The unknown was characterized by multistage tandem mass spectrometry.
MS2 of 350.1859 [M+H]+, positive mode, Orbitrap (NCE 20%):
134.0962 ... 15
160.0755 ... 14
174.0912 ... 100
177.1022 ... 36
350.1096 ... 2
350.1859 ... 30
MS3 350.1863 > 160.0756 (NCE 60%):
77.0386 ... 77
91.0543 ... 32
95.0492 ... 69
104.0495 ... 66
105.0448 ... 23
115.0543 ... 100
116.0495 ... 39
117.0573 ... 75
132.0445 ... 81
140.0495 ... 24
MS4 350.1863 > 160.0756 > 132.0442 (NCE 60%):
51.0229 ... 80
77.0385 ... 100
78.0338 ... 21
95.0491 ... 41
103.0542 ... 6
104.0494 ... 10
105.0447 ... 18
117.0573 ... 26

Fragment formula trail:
C21H24N3O2+ -(C11H14N2O)-> C10H10NO+ -(C2H4)-> C8H6NO+
Question: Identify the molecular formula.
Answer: C21H23N3O2
Question: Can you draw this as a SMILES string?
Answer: C1C(=O)N(c2ccc(C)cc2)CC1NC(=O)N1CCCc2ccccc21
